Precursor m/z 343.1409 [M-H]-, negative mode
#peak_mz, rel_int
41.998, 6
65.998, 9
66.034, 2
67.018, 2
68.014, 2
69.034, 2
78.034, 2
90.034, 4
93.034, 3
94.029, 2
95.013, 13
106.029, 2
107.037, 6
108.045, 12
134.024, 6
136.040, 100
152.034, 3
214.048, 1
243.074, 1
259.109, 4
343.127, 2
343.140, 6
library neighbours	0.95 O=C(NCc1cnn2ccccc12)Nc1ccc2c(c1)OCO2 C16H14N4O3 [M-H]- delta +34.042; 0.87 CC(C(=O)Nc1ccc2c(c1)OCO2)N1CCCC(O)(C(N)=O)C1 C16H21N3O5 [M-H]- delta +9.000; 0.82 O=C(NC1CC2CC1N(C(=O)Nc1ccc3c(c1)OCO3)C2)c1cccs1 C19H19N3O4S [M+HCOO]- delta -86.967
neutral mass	344.1485
formula	C17H20N4O4
smiles	Cc1noc(C2(NC(=O)Nc3ccc4c(c3)OCO4)CCCCC2)n1
instrument	Orbitrap ID-X
collision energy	stepped or merged NCE 20/30/60
